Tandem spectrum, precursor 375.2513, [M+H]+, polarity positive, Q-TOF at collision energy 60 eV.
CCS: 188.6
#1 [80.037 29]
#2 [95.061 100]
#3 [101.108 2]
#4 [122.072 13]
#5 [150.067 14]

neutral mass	374.2430
candidate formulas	C16H31FN6O3 (-0.4 ppm), C19H30N6O2 (+2.7 ppm), C13H32F2N6O4 (-3.4 ppm), C23H34O4 (-4.5 ppm), C14H28F2N10 (-7.0 ppm); 31 CHNOPSFCl formulas within 10 ppm
formula	C19H30N6O2
smiles	CN1CCN(C(=O)CC2CCN(C(=O)c3cnc(N(C)C)cn3)CC2)CC1
